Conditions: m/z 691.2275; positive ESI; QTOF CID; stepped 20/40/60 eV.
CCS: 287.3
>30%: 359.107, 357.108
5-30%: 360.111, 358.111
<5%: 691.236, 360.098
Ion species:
[2M+Na]+
Calc. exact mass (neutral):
334.1197
Anyone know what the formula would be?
C16H19ClN4O2
What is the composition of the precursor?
C32H38Cl2N8NaO4+
